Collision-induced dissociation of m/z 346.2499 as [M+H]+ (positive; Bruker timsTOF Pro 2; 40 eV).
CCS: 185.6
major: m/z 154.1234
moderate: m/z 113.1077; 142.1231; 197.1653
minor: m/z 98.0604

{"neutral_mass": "345.2416", "candidate_formulas": "C20H31N3O2 (+2.9 ppm), C15H31F4N3O (+6.7 ppm), C17H32F5N (-8.3 ppm), C18H30F3N3 (+10.0 ppm); 14 CHNOPSFCl formulas within 10 ppm", "formula": "C20H31N3O2", "fragments": "197.1653 C11H21N2O+; 154.1234 C9H16NO+; 142.1231 C8H16NO+; 113.1077 C6H13N2+", "rdbe": "7", "groups": "amide; tertiary amine; benzene ring", "smiles": "Cc1ccccc1NC(=O)CCN1CCCN(C(=O)C(C)(C)C)CC1"}
